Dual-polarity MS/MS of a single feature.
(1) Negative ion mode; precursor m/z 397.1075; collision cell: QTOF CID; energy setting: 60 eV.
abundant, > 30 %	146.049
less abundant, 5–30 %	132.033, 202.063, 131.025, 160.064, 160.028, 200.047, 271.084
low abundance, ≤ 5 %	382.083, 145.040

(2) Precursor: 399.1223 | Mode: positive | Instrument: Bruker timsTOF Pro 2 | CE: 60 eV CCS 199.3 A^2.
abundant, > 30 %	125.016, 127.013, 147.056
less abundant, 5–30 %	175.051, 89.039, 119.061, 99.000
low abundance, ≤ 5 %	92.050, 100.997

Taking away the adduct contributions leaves 398.1148 from 397.1075 as [M-H]-, 398.1150 from 399.1223 as [M+H]+.
Which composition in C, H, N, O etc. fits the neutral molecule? C20H19ClN4O3. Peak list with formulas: from the [M+H]+ precursor, 175.051 C9H7N2O2+, 147.056 C8H7N2O+, 125.016 C7H6Cl+, 119.061 C7H7N2+, 89.039 C7H5+. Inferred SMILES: Cn1c(=O)[nH]c2ccc(C(=O)N3CCN(Cc4ccc(Cl)cc4)C(=O)C3)cc21.
